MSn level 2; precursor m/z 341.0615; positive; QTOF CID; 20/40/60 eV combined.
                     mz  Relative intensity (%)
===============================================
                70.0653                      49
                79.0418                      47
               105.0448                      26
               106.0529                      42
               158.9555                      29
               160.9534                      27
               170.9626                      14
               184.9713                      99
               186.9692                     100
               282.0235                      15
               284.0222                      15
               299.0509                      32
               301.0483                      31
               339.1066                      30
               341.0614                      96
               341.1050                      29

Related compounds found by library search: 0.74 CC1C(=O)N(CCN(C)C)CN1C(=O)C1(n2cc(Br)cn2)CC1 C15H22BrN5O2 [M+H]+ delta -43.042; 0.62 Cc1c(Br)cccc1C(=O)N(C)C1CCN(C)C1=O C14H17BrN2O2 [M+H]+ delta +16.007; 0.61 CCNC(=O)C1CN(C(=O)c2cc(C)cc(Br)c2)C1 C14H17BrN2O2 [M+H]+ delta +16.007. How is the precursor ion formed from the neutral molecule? [M+H]+. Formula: C13H17BrN4O2. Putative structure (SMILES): CC(=O)NC1CCN(C(=O)C2(n3cc(Br)cn3)CC2)C1.
